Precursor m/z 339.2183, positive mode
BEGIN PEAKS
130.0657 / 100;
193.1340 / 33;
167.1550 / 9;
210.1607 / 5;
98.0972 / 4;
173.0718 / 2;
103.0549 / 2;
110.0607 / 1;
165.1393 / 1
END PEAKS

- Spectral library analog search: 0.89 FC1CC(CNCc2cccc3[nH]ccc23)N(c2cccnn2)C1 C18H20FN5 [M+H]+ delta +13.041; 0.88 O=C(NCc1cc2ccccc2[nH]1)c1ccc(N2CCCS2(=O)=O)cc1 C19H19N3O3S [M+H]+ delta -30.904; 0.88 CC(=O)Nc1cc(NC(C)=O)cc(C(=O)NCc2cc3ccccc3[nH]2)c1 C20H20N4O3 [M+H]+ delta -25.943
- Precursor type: [M+H]+
- what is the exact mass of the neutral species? 338.2107
- Formula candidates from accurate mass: C20H26N4O (+1.1 ppm), C20H34S2 (+2.5 ppm), C14H31ClN4O3 (+7.6 ppm); 26 CHNOPSFCl formulas within 10 ppm
- what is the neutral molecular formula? C20H26N4O
- What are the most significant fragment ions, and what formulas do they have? 193.1340 C11H17N2O+, 167.1550 C10H19N2+, 130.0657 C9H8N+
- SMILES: c1cccc2cc(CNC(=O)N3CC4CN5CCCCC5C4C3)[nH]c12
- MS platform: Bruker timsTOF Pro 2
- Which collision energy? 40 eV
- Collision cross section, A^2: 171.9
